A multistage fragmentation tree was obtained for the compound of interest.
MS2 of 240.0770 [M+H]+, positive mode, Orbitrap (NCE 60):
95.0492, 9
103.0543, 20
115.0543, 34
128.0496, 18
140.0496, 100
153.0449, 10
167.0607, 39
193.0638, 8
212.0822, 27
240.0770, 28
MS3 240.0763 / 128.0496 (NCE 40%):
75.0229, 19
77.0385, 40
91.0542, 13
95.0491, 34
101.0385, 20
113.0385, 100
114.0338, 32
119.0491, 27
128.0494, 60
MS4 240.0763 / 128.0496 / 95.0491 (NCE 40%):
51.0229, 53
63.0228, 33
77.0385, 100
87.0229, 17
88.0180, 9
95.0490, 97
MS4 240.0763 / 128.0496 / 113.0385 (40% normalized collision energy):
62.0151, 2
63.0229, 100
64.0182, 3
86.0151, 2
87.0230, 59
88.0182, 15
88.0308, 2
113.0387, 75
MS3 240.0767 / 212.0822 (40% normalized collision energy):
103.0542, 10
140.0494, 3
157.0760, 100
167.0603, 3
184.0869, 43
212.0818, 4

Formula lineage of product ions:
C13H10N3O2+, minus CO gives C12H10N3O+
Q: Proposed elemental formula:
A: C13H9N3O2
Q: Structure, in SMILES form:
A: O=C(O)c1cnn2c(-c3ccccc3)ccnc12
